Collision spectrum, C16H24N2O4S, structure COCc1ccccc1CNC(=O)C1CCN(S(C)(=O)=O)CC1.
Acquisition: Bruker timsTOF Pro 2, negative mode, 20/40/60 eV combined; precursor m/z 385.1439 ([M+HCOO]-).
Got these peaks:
peak_mz	Int. [%]	Annotation
78.9730	5	HNO2S-
78.9854	3	CH3O2S-
93.9973	36	CH4NO2S-
127.0879	3	C6H11N2O-
261.1605	8	C15H21N2O2-
339.1393	100	C16H23N2O4S-
CCS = 191.5
